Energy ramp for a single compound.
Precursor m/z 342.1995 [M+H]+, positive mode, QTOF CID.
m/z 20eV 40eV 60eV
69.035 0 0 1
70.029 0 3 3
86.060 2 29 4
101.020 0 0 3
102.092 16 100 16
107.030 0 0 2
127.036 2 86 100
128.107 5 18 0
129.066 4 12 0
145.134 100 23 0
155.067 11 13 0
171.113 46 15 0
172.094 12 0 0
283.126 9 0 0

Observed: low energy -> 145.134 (C7H17N2O+) base peak; high energy -> 127.036 (C7H5F2+) base peak.
1. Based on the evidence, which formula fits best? C17H25F2N3O2
2. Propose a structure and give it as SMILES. CCC(NC(=O)NC(C)CC(=O)NC(C)C)c1cc(F)ccc1F
